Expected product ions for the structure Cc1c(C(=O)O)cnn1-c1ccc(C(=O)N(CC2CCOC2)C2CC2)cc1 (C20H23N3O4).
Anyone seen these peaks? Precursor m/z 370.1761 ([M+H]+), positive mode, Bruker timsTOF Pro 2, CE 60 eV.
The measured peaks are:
118.054	610
128.050	317	C9H6N+
130.066	178	C9H8N+
132.045	147
155.061	986	C10H7N2+
183.056	150	C11H7N2O+
201.067	731	C11H9N2O2+
229.061	999	C12H9N2O3+
Collision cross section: 192.0
